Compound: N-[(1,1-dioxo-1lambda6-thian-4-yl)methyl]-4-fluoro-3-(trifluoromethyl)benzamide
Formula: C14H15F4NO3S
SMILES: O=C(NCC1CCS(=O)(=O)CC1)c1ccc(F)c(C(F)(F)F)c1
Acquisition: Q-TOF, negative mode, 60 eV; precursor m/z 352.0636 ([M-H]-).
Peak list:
63.9630:7[O2S-] 73.0085:5[C6H-] 92.9958:35 116.9951:16 123.0049:17[C7HF2-] 143.0111:83[C7H2F3-] 163.0176:100[C7H3F4-]
CCS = 175.5
